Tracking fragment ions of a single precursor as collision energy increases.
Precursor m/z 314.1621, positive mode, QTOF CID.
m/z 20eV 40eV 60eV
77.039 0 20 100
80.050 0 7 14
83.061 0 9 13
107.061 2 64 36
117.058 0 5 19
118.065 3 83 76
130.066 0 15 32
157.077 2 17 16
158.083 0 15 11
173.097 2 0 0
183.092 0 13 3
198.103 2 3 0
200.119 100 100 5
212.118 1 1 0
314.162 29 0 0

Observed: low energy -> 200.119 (C12H14N3+) base peak; high energy -> 77.039 (C6H5+) base peak.
{"adduct": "[M+H]+", "formula": "C16H19N5O2", "smiles": "COCc1noc(C(C)Nc2cnn(-c3ccccc3)c2C)n1"}
